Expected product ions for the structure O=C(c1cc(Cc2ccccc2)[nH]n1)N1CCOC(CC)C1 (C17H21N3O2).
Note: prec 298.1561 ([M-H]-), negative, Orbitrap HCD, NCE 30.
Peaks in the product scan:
BIG PEAKS:
157.0764 / 201.0662 / 298.1554
MID-SIZE PEAKS:
116.0500 / 41.9981 / 65.0140 / 66.0344
SMALL PEAKS:
86.0242 / 114.0554 / 226.0978 / 254.1286 / 244.1085
